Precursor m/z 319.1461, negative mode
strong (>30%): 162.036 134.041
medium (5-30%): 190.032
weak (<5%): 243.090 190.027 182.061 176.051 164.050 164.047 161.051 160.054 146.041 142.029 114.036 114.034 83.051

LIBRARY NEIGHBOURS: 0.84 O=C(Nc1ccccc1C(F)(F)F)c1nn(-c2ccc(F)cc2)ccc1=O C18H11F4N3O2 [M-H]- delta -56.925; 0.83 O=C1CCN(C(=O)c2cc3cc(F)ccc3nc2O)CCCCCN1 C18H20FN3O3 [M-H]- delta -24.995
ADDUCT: [M-H]-
FORMULA: C17H21FN2O3
PRECURSOR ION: C17H20FN2O3-
SMILES: CC(C)(O)CN(C(=O)CC1C(=O)Nc2c(F)cccc21)C1CC1
INSTRUMENT: Bruker timsTOF Pro 2
COLLISION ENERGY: 40 eV
CCS: 171.6
